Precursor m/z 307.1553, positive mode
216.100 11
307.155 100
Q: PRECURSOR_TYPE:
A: [M+H]+
Q: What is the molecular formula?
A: C18H18N4O
Q: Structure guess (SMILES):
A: Nc1ncc(Cc2ccc(OCc3ccccc3)cc2)c(N)n1
Q: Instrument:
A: Orbitrap ID-X
Q: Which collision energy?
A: 20% (normalized)
